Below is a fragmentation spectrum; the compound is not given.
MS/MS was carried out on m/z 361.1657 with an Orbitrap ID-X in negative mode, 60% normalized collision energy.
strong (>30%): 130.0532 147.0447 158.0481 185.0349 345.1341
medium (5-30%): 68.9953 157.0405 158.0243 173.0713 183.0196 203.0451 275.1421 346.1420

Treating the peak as [M-H]- leaves a neutral of 361.1657 + 1.0073 = 362.1730 Da.
Formula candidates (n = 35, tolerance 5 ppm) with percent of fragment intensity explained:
C16H23ClN8 -1.2 ppm, 63%
C11H20F2N10O2 -2.5 ppm, 70%
C21H22N4O2 -3.6 ppm, 96%
C12H24FN8O2P -3.9 ppm, 80%
C13H24ClFN8O -4.4 ppm, 94%
Tied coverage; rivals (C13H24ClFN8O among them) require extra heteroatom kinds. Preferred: C21H22N4O2, -3.6 ppm, RDBE 13.
Assign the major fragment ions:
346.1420 C20H18N4O2-, loss of a methyl radical (CH3)
345.1341 C20H17N4O2-, loss of CH4
185.0349 C10H5N2O2-, loss of C11H16N2
183.0196 C10H3N2O2-, loss of C11H18N2
173.0713 C10H9N2O-, loss of C11H12N2O
158.0481 C9H6N2O-, loss of C12H15N2O
157.0405 C9H5N2O-, loss of C12H16N2O
130.0532 C8H6N2-, loss of C13H15N2O2
Annotated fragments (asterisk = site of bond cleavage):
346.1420 *Oc1cc(-c2cn[nH]c2)ccc1C(=O)Nc1ccc2c(c1)CCNCC2
345.1341 *Oc1cc(-c2cn[nH]c2)ccc1C(=O)Nc1ccc2c(c1)CCNCC2
185.0349 *Oc1cc(-c2cn[nH]c2)ccc1C(*)=O
183.0196 *Oc1cc(-c2cn[nH]c2)ccc1C(*)=O
Here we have Melk-ti, C21H22N4O2, whose SMILES is c1cc(NC(=O)c2ccc(-c3cn[nH]c3)cc2OC)cc2c1CCNCC2.
Class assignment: Azoles / Pyrazoles
